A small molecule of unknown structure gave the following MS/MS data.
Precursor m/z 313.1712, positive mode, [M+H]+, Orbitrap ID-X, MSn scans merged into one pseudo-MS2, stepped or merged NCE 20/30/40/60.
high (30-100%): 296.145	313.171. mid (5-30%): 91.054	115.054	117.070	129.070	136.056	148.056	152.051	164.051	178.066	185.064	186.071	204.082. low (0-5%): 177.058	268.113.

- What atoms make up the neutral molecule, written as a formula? C19H21FN2O
- 2D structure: NC(=O)c1c(F)cccc1N1CCC(Cc2ccccc2)CC1
